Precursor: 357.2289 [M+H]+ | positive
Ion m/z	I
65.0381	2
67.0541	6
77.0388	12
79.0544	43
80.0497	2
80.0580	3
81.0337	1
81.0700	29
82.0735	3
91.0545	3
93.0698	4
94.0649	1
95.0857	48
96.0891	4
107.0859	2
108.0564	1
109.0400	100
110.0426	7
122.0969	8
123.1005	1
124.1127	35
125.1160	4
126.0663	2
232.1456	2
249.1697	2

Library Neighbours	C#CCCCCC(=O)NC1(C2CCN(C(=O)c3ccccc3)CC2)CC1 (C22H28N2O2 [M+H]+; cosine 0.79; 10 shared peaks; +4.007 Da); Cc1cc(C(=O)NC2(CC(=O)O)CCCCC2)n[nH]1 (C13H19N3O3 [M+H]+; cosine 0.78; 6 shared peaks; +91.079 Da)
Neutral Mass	356.2212
Formula	C20H28N4O2
Fragments	109.0400 C5H5N2O+; 95.0857 C7H11+; 79.0544 C6H7+
Smiles	Cn1ccc(C(=O)NC2CCCC3CN(C(=O)C4CC45CCC5)CC32)n1
Instrument	Bruker timsTOF Pro 2
Collision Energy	60 eV
Ccs	183.2
